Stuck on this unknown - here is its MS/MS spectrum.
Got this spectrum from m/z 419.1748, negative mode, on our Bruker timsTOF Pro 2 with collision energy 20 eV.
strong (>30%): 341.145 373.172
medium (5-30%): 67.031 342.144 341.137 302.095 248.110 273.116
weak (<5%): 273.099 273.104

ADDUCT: [M+HCOO]-
NEUTRAL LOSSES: CH2O2 (formic acid from the adduct) to 373.172
FORMULA: C19H26N4O2S
SMILES: COCCn1cnnc1SCC(=O)NC(C)c1ccc2c(c1)CCCC2
NAME: 2-{[4-(2-methoxyethyl)-4H-1,2,4-triazol-3-yl]sulfanyl}-N-[1-(5,6,7,8-tetrahydronaphthalen-2-yl)ethyl]acetamide
